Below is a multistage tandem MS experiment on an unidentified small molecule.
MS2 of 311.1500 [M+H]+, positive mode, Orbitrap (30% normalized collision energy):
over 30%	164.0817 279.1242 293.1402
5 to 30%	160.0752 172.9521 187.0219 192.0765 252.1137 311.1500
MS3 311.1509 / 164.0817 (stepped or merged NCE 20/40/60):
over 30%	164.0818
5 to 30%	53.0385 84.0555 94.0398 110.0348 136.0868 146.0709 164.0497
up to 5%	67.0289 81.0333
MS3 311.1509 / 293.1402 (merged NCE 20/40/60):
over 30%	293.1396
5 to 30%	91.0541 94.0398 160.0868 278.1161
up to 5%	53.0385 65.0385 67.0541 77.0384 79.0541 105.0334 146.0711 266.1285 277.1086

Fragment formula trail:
C17H19N4O2+, minus H2O gives C17H17N4O+
FORMULA	C17H18N4O2
SMILES	O(C)c1ccc(C)cc1NC(=O)c1cc(CC)n2nccc2n1
NAME	7-ETHYL-N-(2-METHOXY-5-METHYLPHENYL)PYRAZOLO[1,5-A]PYRIMIDINE-5-CARBOXAMIDE
